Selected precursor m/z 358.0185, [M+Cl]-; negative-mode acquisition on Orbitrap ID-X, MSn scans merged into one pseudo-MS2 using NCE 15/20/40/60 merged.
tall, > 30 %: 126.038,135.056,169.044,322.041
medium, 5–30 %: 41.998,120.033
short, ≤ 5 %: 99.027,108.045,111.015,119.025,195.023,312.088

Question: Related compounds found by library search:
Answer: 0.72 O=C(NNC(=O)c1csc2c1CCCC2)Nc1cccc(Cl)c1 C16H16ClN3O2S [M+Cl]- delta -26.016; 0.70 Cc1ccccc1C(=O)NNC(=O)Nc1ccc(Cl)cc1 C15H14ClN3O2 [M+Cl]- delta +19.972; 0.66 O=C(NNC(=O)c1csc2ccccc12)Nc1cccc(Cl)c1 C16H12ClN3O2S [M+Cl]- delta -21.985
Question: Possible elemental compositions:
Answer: C13H16Cl2FNO3 (-0.1 ppm), C14H14ClN3O2S (-1.3 ppm), C9H15Cl2N7S (+1.3 ppm), C9H11F2N5O4S (-2.7 ppm), C9H8F3N5O5 (+4.2 ppm); 43 CHNOPSFCl formulas within 5 ppm
Question: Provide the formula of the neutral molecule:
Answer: C14H14ClN3O2S
Question: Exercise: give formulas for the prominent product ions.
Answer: 322.041 C14H13ClN3O2S-; 195.023 C8H7N2O2S-; 169.044 C7H9N2OS-; 135.056 C7H7N2O-; 126.038 C6H8NS-; 41.998 CNO-
Question: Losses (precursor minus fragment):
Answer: ClH (hydrogen chloride) to 322.041
Question: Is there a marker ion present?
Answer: 41.998 = cyanate
Question: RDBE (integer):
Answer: 9
Question: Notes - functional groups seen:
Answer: amide; urea; benzene ring; thiophene; aryl chloride
Question: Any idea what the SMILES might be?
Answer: c1cc(Cl)ccc1NC(=O)Nc1sc(C)c(C)c1C(N)=O
